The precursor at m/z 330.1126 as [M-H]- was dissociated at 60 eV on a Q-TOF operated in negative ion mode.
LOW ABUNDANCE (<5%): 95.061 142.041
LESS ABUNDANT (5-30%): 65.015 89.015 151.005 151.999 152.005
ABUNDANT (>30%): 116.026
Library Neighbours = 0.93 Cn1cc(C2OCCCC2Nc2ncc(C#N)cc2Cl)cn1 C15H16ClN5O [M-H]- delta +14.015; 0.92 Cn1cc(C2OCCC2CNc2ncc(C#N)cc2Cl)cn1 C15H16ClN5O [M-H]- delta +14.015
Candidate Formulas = C16H18ClN5O (-0.3 ppm), C11H18FN7O2S (-8.4 ppm), C15H19F2NO5 (-9.8 ppm); 60 CHNOPSFCl formulas within 10 ppm
Formula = C16H18ClN5O
Rdbe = 10
Smiles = CCn1cc(C2OCCCC2Nc2ncc(C#N)cc2Cl)cn1
